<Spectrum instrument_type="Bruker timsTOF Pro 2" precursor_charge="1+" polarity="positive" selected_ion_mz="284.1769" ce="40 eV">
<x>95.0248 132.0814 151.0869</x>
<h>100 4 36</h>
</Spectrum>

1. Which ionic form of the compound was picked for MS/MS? [M+H]+
2. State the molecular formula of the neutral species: C17H21N3O
3. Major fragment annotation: 151.0869 C8H11N2O+, 132.0814 C9H10N+, 95.0248 C4H3N2O+
4. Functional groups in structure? amide; benzene ring; pyrazole
5. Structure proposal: CC(C)Cn1cc(C(=O)Nc2ccc3c(c2)CCC3)cn1
6. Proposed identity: N-(2,3-dihydro-1H-inden-5-yl)-1-(2-methylpropyl)-1H-pyrazole-4-carboxamide
